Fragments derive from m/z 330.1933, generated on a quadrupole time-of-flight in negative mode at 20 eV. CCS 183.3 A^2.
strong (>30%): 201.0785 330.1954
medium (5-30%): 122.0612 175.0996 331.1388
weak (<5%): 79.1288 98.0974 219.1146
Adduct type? [M-H]-
Which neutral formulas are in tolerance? C17H25N5O2 (-0.8 ppm), C9H27ClFN9O (-1.6 ppm), C12H25F4N5O (+3.2 ppm), C15H30N3O3P (-5.7 ppm); 15 CHNOPSFCl formulas within 10 ppm
Give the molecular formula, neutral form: C17H25N5O2
What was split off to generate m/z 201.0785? C7H15NO
What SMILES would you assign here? CCC1(C)CN(C(=O)NCCCc2nnc3ccccn23)CCO1
Identified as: 2-ethyl-2-methyl-N-(3-{[1,2,4]triazolo[4,3-a]pyridin-3-yl}propyl)morpholine-4-carboxamide
